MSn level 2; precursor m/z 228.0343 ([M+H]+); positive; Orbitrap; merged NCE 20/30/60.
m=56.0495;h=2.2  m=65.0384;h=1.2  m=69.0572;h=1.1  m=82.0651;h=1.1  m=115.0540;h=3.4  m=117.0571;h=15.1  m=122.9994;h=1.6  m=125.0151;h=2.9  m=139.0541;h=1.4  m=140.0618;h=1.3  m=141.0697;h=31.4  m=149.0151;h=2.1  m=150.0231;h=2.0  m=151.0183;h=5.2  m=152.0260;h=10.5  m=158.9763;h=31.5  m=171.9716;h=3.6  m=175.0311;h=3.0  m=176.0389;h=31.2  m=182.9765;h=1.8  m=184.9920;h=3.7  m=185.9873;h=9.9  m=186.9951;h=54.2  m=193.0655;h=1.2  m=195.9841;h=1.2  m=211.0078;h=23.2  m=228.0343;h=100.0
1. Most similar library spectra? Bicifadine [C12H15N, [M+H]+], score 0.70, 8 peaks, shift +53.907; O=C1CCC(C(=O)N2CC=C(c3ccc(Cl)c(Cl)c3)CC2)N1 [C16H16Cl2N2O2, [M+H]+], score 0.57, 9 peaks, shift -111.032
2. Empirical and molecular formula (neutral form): C11H11Cl2N
3. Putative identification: Amitifadine
4. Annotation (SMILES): c1c(C23CNCC2C3)ccc(Cl)c1Cl
